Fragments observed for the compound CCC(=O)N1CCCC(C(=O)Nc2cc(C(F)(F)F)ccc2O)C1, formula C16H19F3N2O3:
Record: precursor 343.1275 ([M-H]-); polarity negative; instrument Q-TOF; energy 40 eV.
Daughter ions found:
strong (>30%): 176.0332 156.0267
medium (5-30%): 240.0653 247.0889 202.0125 227.0828
weak (<5%): 287.1025 343.1275 175.0254 270.0751
